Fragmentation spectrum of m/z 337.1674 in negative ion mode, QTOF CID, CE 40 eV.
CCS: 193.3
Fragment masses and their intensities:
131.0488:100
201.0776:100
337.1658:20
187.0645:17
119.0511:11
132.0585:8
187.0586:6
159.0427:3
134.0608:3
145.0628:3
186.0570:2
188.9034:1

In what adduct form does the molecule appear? [M-H]-
Neutral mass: 338.1743
What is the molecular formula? C19H22N4O2
From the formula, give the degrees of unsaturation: 11
Structural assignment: CCN(C(=O)c1cnc2[nH]c(C)nc2c1)C(C)c1cccc(OC)c1
